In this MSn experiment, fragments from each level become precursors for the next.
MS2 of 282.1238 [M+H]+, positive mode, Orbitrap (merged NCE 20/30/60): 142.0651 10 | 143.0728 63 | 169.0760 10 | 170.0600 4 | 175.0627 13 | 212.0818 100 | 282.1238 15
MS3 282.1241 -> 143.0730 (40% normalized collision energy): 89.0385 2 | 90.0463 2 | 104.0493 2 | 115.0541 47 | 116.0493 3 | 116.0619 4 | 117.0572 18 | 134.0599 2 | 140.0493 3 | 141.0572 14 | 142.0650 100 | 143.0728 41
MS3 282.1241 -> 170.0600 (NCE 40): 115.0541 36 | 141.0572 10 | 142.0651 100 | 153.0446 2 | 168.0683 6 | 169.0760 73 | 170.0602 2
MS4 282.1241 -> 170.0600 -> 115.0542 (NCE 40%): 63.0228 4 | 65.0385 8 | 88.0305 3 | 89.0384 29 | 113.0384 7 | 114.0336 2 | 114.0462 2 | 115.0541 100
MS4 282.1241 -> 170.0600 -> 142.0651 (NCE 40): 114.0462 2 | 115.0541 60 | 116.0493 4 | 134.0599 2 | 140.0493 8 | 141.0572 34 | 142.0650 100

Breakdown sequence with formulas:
C16H16N3O2+ -(C6H7N2O2)-> C10H9N+
FORMULA	C16H15N3O2
SMILES	Cc1ccnc2ccc(-c3nc(C4CCCO4)no3)cc12
